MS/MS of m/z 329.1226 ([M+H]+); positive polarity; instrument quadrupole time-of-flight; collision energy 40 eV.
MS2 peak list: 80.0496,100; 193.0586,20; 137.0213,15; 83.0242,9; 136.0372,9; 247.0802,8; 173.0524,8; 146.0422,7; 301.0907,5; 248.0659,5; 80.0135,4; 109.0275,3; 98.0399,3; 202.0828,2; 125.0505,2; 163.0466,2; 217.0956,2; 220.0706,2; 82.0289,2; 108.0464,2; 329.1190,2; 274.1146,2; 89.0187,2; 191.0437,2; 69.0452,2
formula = C14H15F3N4O2
groups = amide; nitrile; pyrrolidine; trifluoromethyl
smiles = C1CC(c2nc(C)no2)(C(F)(F)F)CN1C(=O)C1(C#N)CCC1
name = 1-[3-(3-methyl-1,2,4-oxadiazol-5-yl)-3-(trifluoromethyl)pyrrolidine-1-carbonyl]cyclobutane-1-carbonitrile
